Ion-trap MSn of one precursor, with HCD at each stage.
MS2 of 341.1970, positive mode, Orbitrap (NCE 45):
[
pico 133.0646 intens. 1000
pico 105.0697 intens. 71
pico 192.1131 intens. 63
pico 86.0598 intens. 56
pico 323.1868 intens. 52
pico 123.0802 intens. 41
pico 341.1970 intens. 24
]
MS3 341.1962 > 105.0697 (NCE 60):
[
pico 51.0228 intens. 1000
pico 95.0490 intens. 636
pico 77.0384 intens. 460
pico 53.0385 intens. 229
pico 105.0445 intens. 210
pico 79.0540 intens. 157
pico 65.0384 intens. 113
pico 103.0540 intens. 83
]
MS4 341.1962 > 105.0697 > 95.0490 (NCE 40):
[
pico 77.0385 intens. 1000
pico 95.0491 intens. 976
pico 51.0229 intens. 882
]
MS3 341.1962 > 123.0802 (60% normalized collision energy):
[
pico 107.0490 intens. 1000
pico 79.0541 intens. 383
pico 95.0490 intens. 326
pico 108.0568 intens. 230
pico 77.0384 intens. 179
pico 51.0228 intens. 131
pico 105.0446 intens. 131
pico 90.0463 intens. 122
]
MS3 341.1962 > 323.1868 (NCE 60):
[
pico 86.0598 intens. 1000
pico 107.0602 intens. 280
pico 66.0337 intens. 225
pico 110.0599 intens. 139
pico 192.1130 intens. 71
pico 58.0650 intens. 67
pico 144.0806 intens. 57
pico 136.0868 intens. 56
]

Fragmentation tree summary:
C19H25N4O2+ -(C11H16N4O2)-> C8H9+
C19H25N4O2+ -(H2O)-> C19H23N4O+
1. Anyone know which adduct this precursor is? [M+H]+
2. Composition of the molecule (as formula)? C19H24N4O2
3. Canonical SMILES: Cc1ccc(C)c(C(=O)NCc2nc(C)cc(N3CCOCC3)n2)c1
